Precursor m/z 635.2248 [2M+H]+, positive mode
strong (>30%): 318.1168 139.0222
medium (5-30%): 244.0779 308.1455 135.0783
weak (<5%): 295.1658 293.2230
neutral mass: 317.1086
formula: C17H19NO3S
smiles: Cc1cc(C)c(C(=O)Nc2ccc(CC(C)C(=O)O)cc2)s1
instrument: Bruker timsTOF Pro 2
collision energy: 20/40/60 eV combined
ccs: 235.1
